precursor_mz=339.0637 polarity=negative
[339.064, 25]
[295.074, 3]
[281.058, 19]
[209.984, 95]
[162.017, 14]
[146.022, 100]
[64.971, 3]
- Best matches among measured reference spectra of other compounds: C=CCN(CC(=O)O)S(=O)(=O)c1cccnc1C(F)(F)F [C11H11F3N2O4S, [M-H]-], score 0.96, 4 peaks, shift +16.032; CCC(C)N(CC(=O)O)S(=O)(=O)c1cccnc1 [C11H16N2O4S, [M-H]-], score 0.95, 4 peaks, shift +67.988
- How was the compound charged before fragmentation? [M-H]-
- Neutral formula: C12H15F3N2O4S
- Fragment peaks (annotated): 281.058 C10H12F3N2O2S-; 209.984 C6H3F3NO2S-; 146.022 C6H3F3N-
- Structure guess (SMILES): N(CC(=O)O)(C(C)CC)S(=O)(=O)c1cccnc1C(F)(F)F
- Instrument: Bruker timsTOF Pro 2
- Collision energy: 20 eV
- Collision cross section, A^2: 166.5
